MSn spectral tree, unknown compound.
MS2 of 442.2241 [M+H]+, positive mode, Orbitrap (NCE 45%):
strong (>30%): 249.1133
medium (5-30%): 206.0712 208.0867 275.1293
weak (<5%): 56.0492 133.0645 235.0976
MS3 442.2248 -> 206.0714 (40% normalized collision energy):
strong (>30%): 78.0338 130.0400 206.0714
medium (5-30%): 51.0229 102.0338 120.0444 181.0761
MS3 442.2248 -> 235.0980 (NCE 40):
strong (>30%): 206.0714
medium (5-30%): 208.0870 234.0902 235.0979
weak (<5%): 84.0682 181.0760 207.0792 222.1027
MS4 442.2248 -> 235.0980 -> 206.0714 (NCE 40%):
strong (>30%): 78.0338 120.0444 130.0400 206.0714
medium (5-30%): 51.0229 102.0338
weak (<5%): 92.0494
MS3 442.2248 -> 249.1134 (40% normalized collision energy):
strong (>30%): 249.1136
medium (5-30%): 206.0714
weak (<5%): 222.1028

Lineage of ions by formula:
C26H28N5O2+ -(C13H20N2O2)-> C13H8N3+
C26H28N5O2+ -(C12H17NO2)-> C14H11N4+ -(CH3N)-> C13H8N3+
C26H28N5O2+ -(C11H15NO2)-> C15H13N4+
{"formula": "C26H27N5O2", "smiles": "OC(COc1ccccc1)CN1CCN(c2nc(-c3cccnc3)nc3ccccc23)CC1"}
